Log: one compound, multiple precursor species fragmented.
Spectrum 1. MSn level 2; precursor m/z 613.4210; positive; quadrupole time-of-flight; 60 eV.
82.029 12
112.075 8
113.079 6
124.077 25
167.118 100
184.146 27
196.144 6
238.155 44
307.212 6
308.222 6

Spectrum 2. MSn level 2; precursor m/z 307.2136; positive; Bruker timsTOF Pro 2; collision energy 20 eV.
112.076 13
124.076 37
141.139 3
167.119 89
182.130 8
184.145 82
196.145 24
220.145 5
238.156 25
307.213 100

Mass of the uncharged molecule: 306.2069 from 613.4210 as [2M+H]+; 306.2063 from 307.2136 as [M+H]+.
- Candidate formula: C16H26N4O2
- Note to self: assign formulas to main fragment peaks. from the [M+H]+ precursor, 238.156 C12H20N3O2+; 196.145 C10H18N3O+; 184.145 C9H18N3O+; 167.119 C9H15N2O+; 124.076 C7H10NO+
- Translate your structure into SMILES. o1c(CNC(=O)N2CCC3(CCN(C)C3)C2)cnc1CCC
